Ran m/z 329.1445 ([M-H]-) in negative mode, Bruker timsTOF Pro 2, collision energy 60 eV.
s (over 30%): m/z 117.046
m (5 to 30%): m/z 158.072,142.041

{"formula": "C17H22N4OS", "fragments": "158.072 C9H8N3-, 142.041 C8H4N3-", "smiles": "Nc1nc(CSC(C)C(=O)NC2CCCC2)nc2ccccc12"}
